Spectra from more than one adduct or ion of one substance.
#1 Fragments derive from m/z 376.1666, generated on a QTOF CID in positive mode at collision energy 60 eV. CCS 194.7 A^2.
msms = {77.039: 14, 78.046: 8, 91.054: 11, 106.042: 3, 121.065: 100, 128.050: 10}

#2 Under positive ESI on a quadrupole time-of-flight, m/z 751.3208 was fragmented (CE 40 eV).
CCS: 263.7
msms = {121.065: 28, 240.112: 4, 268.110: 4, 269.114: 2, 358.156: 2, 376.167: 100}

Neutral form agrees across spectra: 375.1593 from 376.1666 as [M+H]+, 375.1568 from 751.3208 as [2M+H]+.
Question: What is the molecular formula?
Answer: C22H21N3O3
Question: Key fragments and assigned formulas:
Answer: from the [2M+H]+ precursor, 376.167 C22H22N3O3+, 268.110 C15H14N3O2+, 240.112 C14H14N3O+, 121.065 C8H9O+
Question: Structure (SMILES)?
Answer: COc1ccc(CN2CCC(NC(=O)c3nccc4ccccc34)C2=O)cc1
Question: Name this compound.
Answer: N-{1-[(4-methoxyphenyl)methyl]-2-oxopyrrolidin-3-yl}isoquinoline-1-carboxamide
